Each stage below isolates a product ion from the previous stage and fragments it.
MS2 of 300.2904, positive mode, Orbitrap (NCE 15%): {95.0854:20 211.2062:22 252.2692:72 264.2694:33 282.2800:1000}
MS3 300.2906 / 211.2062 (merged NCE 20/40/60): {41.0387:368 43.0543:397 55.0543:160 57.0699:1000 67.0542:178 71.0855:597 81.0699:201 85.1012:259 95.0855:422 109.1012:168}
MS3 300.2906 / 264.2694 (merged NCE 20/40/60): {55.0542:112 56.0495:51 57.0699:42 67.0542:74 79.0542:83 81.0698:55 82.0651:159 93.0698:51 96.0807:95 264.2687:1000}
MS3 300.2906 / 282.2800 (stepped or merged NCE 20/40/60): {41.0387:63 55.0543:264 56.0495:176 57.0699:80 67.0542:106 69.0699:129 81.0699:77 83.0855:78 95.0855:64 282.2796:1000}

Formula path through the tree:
C18H38NO2+, minus C4H11NO gives C14H27O+
C18H38NO2+, minus H4O2 gives C18H34N+
C18H38NO2+, minus H2O gives C18H36NO+
What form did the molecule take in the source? [M+H]+
Formula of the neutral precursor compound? C18H37NO2
NP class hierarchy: Fatty acids > Sphingolipids
Identity: sphingosine
Tentative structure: CCCCCCCCCCCCCC=CC(O)C(N)CO
